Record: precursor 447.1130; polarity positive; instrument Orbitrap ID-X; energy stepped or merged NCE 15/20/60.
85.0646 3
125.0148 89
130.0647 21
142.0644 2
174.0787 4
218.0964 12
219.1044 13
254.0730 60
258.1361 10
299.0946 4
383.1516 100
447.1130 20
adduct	[M+H]+
formula	C22H23ClN2O4S
fragments	258.1361 C15H18N2O2+, 174.0787 C10H10N2O+, 130.0647 C9H8N+, 125.0148 C7H6Cl+, 85.0646 C5H9O+
smiles	O=C(Cn1cc(S(=O)(=O)Cc2ccccc2Cl)c2ccccc21)NCC1CCCO1
